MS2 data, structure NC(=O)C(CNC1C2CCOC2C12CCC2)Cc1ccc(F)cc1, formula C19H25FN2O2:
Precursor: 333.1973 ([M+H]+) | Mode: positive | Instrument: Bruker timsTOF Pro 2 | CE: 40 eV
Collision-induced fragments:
strong (>30%): 91.0543 [C7H7+] 166.1230 [C10H16NO+] 79.0544 [C6H7+] 84.0810 [C5H10N+] 185.0716 98.0964 [C6H12N+] 138.0913 [C8H12NO+] 81.0699 [C6H9+]
medium (5-30%): 67.0544 [C5H7+] 93.0698 [C7H9+] 107.0853 [C8H11+] 109.0649 [C7H9O+]
CCS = 174.1
